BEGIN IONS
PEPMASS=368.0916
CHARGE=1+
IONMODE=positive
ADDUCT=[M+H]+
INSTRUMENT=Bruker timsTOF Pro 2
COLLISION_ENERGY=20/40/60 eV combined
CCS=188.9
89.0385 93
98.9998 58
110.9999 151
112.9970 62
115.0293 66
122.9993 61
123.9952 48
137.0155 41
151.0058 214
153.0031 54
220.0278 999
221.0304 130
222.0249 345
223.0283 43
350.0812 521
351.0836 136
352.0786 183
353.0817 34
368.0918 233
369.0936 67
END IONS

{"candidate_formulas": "C18H14ClN5O2 (+2.0 ppm), C9H20Cl2FN5O5 (+4.8 ppm), C15H24Cl2NO3P (-7.5 ppm); 130 CHNOPSFCl formulas within 10 ppm", "formula": "C18H14ClN5O2", "precursor_ion": "C18H15ClN5O2+", "fragments": "350.0812 C18H13ClN5O+, 220.0278 C10H7ClN3O+, 115.0293 C7H3N2+, 110.9999 C6H4Cl+, 89.0385 C7H5+", "smiles": "n1c(C(=O)Nc2cccc3c2C(=O)NC3)c(C)nn1-c1cccc(Cl)c1"}
